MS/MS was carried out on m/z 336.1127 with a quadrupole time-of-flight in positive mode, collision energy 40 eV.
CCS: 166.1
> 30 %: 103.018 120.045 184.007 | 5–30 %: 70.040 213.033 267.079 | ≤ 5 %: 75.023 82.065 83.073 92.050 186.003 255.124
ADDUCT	[M+H]+
FORMULA	C14H17N5O3S
PRECURSOR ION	C14H18N5O3S+
SMILES	NC(=O)c1ccc(S(=O)(=O)N2CCC(n3cncn3)CC2)cc1
NAME	4-{[4-(1H-1,2,4-triazol-1-yl)piperidin-1-yl]sulfonyl}benzamide
